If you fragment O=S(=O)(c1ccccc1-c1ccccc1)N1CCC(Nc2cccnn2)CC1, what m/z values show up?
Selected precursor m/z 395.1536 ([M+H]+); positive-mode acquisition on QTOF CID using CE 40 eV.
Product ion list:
217.0326:100[C12H9O2S+] 153.0708:41[C12H9+] 166.0785:32 96.0563:13[C4H6N3+] 200.0299:12 168.0584:10 395.1541:8[C21H23N4O2S+] 84.0818:7[C5H10N+] 258.0583:5[C14H12NO2S+] 152.0631:5[C12H8+] 246.0587:4[C13H12NO2S+] 82.0660:4[C5H8N+] 199.0215:4[C12H7OS+] 165.0709:4 171.0270:2[C11H7S+]
Ion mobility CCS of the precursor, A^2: 188.8
